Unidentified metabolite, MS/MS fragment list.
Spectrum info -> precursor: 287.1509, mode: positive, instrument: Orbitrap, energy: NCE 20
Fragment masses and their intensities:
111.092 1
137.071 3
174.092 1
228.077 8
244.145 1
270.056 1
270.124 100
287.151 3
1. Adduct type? [M+H]+
2. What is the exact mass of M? 286.1430
3. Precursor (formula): C15H19N4O2+
4. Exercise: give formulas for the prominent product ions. 270.124 C15H16N3O2+, 228.077 C12H10N3O2+, 137.071 C7H9N2O+
5. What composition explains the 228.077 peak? C12H10N3O2+
6. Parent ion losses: H3N (ammonia) to 270.124
7. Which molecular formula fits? C15H18N4O2
8. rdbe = 9
9. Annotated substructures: amide; benzene ring; pyrazole
10. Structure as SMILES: Cc1ccc(C(N)=O)cc1NC(=O)c1cnn(C(C)C)c1
